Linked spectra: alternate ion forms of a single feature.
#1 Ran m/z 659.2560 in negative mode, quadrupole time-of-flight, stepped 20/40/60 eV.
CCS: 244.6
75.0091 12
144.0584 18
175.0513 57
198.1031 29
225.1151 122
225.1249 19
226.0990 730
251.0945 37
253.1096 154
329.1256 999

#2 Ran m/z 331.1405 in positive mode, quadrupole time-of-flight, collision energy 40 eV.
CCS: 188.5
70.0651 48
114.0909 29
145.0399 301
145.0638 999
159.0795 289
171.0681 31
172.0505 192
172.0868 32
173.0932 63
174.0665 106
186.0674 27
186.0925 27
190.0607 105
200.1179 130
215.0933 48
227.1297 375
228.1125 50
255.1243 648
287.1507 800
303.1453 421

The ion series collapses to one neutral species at 330.1316 from 659.2560 as [2M-H]-; 330.1332 from 331.1405 as [M+H]+.
- What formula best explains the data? C16H18N4O4
- Annotate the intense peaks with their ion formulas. from the [2M-H]- precursor, 329.1256 C16H17N4O4-; 253.1096 C14H13N4O-; 251.0945 C14H11N4O-; 226.0990 C13H12N3O-; 225.1151 C13H13N4-
- Which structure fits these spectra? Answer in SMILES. COCC1(C(=O)O)CCCN1C(=O)c1ccc(-n2cnnc2)cc1
